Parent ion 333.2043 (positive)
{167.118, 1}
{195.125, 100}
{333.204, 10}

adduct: [M+H]+
formula: C16H24N6O2
groups: alcohol; tertiary amine; piperidine
smiles: C1CCC(c2noc(CN3CCCC(O)(Cn4ccnn4)C3)n2)C1
name: 1-[(3-cyclopentyl-1,2,4-oxadiazol-5-yl)methyl]-3-[(1H-1,2,3-triazol-1-yl)methyl]piperidin-3-ol
instrument: Bruker timsTOF Pro 2
collision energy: 20 eV
ccs: 178.0
